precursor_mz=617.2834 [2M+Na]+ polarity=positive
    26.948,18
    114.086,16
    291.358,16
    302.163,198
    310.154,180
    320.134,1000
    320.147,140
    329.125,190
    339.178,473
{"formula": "C17H19N3O2", "instrument": "Bruker timsTOF Pro 2", "collision_energy": "40 eV", "ccs": "248.9"}
